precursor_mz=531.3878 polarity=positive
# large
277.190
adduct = [2M+Na]+
neutral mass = 254.1994
formula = C14H26N2O2
instrument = Bruker timsTOF Pro 2
collision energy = 20 eV
ccs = 236.8
